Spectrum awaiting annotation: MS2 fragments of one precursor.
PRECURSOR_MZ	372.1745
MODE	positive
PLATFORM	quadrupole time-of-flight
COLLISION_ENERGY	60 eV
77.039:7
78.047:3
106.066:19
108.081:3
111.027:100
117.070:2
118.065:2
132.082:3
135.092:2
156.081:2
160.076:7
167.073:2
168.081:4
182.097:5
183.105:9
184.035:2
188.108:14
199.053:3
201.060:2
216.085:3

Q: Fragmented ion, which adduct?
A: [M+H]+
Q: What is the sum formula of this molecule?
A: C20H25N3O2S
Q: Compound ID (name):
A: N-{3-[({methyl[(3-methylthiophen-2-yl)methyl]carbamoyl}amino)methyl]phenyl}cyclobutanecarboxamide
Q: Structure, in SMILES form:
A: Cc1ccsc1CN(C)C(=O)NCc1cccc(NC(=O)C2CCC2)c1
